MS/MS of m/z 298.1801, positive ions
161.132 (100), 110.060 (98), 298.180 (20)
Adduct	[M+H]+
Candidate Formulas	C19H23NO2 (-0.2 ppm), C11H25ClFN5O (-1.2 ppm), C14H24ClN5 (+2.7 ppm), C16H24FNO3 (-4.0 ppm); 11 CHNOPSFCl formulas within 5 ppm
Formula	C19H23NO2
Fragments	161.132 C12H17+, 110.060 C6H8NO+
Class	Prenol lipids / Monoterpenoids
Smiles	c1(C(C)C(=O)OCc2ccccn2)ccc(CC(C)C)cc1
Name	ibuprofen piconol
Instrument	Orbitrap ID-X
Collision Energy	20% (normalized)
